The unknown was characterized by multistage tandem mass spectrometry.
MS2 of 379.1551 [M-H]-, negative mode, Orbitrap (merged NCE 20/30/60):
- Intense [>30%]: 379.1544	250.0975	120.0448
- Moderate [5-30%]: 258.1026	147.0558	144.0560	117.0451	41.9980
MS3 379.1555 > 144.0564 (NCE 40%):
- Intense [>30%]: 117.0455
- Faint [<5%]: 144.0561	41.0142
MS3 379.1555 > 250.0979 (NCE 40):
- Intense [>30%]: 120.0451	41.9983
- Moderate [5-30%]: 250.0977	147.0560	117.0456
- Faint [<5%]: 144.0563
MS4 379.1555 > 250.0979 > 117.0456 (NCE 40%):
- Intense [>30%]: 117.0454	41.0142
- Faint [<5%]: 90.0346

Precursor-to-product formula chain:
C24H19N4O- -(C16H13NO)-> C8H6N3-
C24H19N4O- -(C9H7N)-> C15H12N3O- -(C8H7NO)-> C7H5N2-
Give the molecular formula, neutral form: C24H20N4O. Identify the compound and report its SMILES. O=C(NC(Cc1c[nH]c2ccccc12)c1nc2ccccc2[nH]1)c1ccccc1.
